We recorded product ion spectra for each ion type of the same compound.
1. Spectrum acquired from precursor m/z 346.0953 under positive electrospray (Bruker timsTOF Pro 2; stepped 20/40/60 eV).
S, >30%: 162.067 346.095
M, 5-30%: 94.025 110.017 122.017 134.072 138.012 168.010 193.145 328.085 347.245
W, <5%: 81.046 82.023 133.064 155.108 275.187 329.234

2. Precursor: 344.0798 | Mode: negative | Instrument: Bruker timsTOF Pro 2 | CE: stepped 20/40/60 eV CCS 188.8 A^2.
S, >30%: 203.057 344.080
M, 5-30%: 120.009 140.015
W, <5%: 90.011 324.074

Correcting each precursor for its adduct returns 345.0880 from 346.0953 as [M+H]+, 345.0871 from 344.0798 as [M-H]-.
FORMULA	C15H12FN5O4
FRAGMENTS	from the [M-H]- precursor, 324.074 C15H10N5O4-; 203.057 C9H7N4O2-; 140.015 C6H3FNO2-; 120.009 C6H2NO2-
SMILES	c1c([N+](=O)[O-])ccc(C(=O)NCCc2nnc(-c3ccco3)[nH]2)c1F
